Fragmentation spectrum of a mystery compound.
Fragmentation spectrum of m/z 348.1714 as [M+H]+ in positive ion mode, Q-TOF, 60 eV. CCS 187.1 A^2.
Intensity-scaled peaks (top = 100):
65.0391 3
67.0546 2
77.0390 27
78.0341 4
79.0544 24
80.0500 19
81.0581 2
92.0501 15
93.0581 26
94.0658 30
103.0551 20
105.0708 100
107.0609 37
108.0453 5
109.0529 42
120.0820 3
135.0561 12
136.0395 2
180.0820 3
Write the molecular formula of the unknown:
C21H21N3O2
Structure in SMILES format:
n1cccc(CN(Cc2ccccc2C)C(=O)c2ccn(C)c(=O)c2)c1
